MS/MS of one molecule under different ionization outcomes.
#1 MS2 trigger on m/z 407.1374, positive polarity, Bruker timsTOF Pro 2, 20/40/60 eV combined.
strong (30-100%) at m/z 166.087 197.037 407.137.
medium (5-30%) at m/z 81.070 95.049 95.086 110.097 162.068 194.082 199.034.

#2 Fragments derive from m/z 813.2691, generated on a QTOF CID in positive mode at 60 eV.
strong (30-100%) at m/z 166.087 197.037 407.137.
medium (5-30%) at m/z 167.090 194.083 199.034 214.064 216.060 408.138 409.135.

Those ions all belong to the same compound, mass 406.1301 from 407.1374 as [M+H]+, 406.1309 from 813.2691 as [2M+H]+.
{"formula": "C20H23ClN2O5", "fragments": "from the [2M+H]+ precursor, 407.137 C20H24ClN2O5+, 197.037 C10H10ClO2+, 166.087 C9H12NO2+", "smiles": "O=C(CN1C(=O)C2CCCCC2C1=O)NCCc1cc(Cl)c2c(c1)OCCO2"}
